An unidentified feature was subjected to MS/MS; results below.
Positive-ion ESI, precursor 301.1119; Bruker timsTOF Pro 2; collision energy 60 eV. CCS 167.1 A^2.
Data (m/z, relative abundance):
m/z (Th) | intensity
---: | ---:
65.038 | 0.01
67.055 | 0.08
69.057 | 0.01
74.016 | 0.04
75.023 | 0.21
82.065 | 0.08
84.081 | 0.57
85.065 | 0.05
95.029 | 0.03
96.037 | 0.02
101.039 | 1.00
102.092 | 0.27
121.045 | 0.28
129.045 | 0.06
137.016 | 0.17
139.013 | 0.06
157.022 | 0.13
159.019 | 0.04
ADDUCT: [M+H]+
FORMULA: C14H18ClFN2O2
GROUPS: alcohol; urea; benzene ring; pyrrolidine; aryl fluoride; aryl chloride
SMILES: CC(NC(=O)N1CCCC1CO)c1c(F)cccc1Cl
